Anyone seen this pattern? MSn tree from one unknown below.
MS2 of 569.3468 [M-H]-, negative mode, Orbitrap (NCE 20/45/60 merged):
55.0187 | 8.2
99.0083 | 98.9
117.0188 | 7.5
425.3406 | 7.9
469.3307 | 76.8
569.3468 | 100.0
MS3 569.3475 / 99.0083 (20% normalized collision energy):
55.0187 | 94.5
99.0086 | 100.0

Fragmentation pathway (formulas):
C34H49O7-, minus C30H46O4 gives C4H3O3-
{"formula": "C34H50O7", "class": "Triterpenoids", "smiles": "CC1(C(=O)O)CCC2(C)CCC3(C)C(=CC(=O)C4C5(C)CCC(OC(=O)CCC(=O)O)C(C)(C)C5CCC43C)C2C1", "name": "carbenoxolone"}
